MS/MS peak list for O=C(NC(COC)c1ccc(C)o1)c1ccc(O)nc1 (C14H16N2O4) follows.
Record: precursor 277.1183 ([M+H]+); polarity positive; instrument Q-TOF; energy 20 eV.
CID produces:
107.049:0.07
109.066:0.05
121.039:0.03
122.024:0.14
124.075:0.24
139.051:1.00
154.088:0.02
195.076:0.14
204.063:0.03
277.119:0.56
CCS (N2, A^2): 173.2
